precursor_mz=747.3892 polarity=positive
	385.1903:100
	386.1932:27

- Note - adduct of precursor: [2M+Na]+
- Best-fit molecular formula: C20H27FN2O3
- Number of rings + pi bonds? 8
- Instrument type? Bruker timsTOF Pro 2
- Which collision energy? 40 eV
- CCS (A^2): 268.9
